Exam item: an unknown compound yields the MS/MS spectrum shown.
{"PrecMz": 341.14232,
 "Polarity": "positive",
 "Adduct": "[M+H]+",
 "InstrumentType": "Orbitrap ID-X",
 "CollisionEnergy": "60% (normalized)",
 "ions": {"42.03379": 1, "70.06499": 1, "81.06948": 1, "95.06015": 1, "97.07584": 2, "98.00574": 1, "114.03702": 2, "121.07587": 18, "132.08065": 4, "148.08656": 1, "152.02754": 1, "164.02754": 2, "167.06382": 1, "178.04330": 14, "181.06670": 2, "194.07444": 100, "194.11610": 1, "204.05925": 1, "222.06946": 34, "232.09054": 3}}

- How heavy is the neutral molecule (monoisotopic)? 340.1358
- Propose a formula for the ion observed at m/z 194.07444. C9H12N3S+
- Formula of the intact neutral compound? C18H20N4OS
- Sum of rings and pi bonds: 11
- Translate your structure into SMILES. O=C(CSc1cc(N2CCCC2)ncn1)N1CCc2ccccc21
